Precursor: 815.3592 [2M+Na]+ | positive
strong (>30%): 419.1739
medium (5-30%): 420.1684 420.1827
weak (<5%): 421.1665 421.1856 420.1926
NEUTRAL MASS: 396.1831
FORMULA: C18H28N4O4S
INSTRUMENT: Bruker timsTOF Pro 2
COLLISION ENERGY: 20 eV
CCS: 274.2
